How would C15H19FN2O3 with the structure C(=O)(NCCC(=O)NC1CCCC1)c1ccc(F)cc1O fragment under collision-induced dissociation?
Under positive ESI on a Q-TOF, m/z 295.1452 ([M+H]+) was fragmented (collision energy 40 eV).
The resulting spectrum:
mz,intensity,formula
72.0449,3,C3H6NO+
83.0294,3,C5H4F+
86.0968,6,C5H12N+
111.0245,4,C6H4FO+
139.0195,100,C7H4FO2+
140.1076,8,C8H14NO+
157.1340,7,C8H17N2O+
